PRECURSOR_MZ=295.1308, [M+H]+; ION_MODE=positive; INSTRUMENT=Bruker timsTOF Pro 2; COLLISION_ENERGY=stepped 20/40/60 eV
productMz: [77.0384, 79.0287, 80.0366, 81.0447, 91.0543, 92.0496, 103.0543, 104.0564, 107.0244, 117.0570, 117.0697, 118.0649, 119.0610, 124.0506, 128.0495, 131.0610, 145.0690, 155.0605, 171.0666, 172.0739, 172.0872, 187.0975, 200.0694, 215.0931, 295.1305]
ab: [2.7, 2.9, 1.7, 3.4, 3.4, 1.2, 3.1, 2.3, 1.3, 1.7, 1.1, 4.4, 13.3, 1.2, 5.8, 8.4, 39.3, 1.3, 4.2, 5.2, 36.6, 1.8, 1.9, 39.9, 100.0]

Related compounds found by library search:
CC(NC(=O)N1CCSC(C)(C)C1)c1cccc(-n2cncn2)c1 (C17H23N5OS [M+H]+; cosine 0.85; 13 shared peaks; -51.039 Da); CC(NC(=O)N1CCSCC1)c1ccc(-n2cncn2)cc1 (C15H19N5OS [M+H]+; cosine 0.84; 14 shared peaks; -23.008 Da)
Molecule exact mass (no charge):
294.1229
Formulas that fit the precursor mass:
C15H14N6O (+2.1 ppm), C7H15F5N6O (+2.6 ppm), C7H18F4N6S (-4.9 ppm), C10H20FN4O3P (-7.4 ppm), C12H24ClN2O2P (-9.8 ppm); 33 CHNOPSFCl formulas within 10 ppm
State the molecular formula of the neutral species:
C15H14N6O
MS2 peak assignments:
215.0931 C11H11N4O+, 172.0872 C10H10N3+, 171.0666 C9H7N4+, 128.0495 C9H6N+, 118.0649 C8H8N+
Best-matching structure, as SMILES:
CC(NC(=O)c1cnccn1)c1ccc(-n2cncn2)cc1
What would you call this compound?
N-{1-[4-(1H-1,2,4-triazol-1-yl)phenyl]ethyl}pyrazine-2-carboxamide
